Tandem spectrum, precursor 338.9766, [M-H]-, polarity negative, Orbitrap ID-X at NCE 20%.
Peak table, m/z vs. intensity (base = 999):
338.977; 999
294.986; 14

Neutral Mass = 339.9840
Formula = C14H10Cl2N2O2S
Smiles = Cc1sc2[nH]c(=O)n(-c3ccc(Cl)c(Cl)c3)c(=O)c2c1C
